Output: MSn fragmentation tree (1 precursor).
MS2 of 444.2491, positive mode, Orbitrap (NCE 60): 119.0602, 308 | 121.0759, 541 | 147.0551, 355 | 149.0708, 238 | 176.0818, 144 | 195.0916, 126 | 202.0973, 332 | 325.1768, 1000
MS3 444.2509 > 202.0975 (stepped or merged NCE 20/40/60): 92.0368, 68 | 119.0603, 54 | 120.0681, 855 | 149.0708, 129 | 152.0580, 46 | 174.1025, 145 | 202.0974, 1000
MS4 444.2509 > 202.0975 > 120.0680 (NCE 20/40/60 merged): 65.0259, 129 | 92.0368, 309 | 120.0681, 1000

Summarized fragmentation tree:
C25H30N7O+ -(C14H18N4)-> C11H12N3O+ -(C4H4NO)-> C7H8N2+
- Name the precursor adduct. [M+H]+
- Formula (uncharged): C25H29N7O
- Any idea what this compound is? 1-[2-(3-PHENYLPIPERAZIN-1-YL)PYRIDINE-4-CARBONYL]-4-(PYRIMIDIN-2-YL)-1,4-DIAZEPANE
- Proposed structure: O=C(c1ccnc(N2CCNC(c3ccccc3)C2)c1)N1CCCN(c2ncccn2)CC1
